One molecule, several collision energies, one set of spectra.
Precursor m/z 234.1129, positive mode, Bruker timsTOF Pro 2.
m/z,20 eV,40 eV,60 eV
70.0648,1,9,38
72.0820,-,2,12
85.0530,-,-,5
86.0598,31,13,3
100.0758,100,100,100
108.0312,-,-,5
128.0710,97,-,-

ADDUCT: [M+H-NH3]+
FRAGMENTS: 128.0710 C6H10NO2+, 100.0758 C5H10NO+, 86.0598 C4H8NO+, 72.0820 C4H10N+, 70.0648 C4H8N+
FORMULA: C13H18N2O3
SMILES: C(Oc1ccc(CN)cc1)C(=O)N1CCOCC1
